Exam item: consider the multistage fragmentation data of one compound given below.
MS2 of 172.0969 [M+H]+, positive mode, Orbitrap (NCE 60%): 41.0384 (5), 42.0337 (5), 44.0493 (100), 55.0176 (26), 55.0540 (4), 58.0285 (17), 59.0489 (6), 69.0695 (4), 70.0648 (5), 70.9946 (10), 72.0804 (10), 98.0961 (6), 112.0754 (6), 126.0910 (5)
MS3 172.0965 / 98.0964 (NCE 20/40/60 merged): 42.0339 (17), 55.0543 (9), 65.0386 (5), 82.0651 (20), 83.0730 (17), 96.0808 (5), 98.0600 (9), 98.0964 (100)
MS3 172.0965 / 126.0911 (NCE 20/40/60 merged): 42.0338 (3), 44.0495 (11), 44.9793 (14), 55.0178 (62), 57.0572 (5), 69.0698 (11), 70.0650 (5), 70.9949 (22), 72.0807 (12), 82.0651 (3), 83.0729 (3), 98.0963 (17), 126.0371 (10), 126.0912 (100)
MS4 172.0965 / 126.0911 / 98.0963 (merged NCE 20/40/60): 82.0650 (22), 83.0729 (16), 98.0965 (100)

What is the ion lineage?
C8H14NO3+, minus C2H2O3 gives C6H12N+
C8H14NO3+, minus CH2O2 gives C7H12NO+, minus CO gives C6H12N+
Empirical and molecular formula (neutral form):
C8H13NO3
Resolved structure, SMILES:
CN1CC(C)(C(=O)O)CCC1=O
